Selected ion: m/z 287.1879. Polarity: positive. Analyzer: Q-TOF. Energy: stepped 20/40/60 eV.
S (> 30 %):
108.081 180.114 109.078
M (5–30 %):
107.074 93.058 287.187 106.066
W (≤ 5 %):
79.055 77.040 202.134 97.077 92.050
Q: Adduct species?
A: [M+H]+
Q: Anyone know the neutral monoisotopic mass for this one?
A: 286.1794
Q: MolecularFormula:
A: C16H22N4O
Q: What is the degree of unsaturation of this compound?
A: 8
Q: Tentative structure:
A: Cc1cncc(CN2CCOCC2c2c(C)n[nH]c2C)c1
